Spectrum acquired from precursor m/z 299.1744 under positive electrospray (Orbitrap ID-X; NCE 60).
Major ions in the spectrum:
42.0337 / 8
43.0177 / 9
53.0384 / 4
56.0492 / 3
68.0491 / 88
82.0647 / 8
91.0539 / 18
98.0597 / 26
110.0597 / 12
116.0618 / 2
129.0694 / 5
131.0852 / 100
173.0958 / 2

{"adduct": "[M+H]+", "neutral_mass": "298.1681", "precursor_ion": "C18H23N2O2+", "diagnostic_ions": "91.0539 = benzyl/tropylium", "formula": "C18H22N2O2", "rdbe": "9", "groups": "amide; benzene ring", "smiles": "Cc1noc(C)c1CNC(=O)CC1CCCc2ccccc21"}
